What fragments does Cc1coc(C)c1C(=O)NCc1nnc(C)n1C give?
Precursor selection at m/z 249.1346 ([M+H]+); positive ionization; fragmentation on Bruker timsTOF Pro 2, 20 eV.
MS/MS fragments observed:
m/z: 98.072, 110.072, 123.045, 127.098, 249.135
relative abundance: 0.03, 0.07, 1.00, 0.11, 0.72
label: C4H8N3+, C5H8N3+, C7H7O2+, C5H11N4+, C12H17N4O2+
Ion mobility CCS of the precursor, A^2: 159.8
